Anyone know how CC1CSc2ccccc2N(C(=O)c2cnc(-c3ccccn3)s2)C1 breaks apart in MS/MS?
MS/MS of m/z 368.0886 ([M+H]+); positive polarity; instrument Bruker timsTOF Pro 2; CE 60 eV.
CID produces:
mz,intensity,formula
78.0341,89,C5H4N+
105.0451,181,
122.0062,74,C6H4NS+
136.0218,353,C7H6NS+
152.0168,100,C7H6NOS+
161.0173,999,C8H5N2S+
163.0247,110,
189.0123,103,C9H5N2OS+
Collision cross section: 184.2
